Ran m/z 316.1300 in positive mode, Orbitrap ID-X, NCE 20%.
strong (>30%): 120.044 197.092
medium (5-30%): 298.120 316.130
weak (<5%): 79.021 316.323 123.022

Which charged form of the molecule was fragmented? [M+H]+. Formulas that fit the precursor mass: C9H23ClN5O3P (+0.1 ppm), C11H20F3N3O2S (-0.3 ppm), C8H19ClFN7O3 (+1.7 ppm), C16H17N3O4 (+2.6 ppm), C14H19F2N3OS (+3.3 ppm); 19 CHNOPSFCl formulas within 5 ppm. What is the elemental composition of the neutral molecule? C16H17N3O4. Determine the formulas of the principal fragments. 298.120 C16H16N3O3+, 120.044 C7H6NO+. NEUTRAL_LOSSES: H2O (water) to 298.120. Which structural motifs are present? carboxylic acid, amide, benzene ring. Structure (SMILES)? c1cc(C(=O)O)ccc1NC(=O)c1c(CC)c(CC)n[nH]c1=O.
